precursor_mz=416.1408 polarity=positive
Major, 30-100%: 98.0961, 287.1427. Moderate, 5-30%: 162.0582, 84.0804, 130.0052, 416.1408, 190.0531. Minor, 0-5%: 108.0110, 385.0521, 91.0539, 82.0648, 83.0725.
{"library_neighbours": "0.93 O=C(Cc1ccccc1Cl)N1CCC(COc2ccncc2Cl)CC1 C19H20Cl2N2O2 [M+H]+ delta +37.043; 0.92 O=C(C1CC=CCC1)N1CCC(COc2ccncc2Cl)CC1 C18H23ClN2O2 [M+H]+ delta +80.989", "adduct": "[M+H]+", "formula": "C18H26ClN3O4S", "fragments": "287.1427 C13H23N2O3S+; 162.0582 C6H12NO2S+; 98.0961 C6H12N+", "diagnostic_ions": "84.0804 = tetrahydropyridinium (piperidine type)", "smiles": "C1CC(COc2ccncc2Cl)CCN1C(=O)C1CCN(S(C)(=O)=O)CC1", "instrument": "Orbitrap ID-X", "collision_energy": "stepped or merged NCE 20/30/60"}
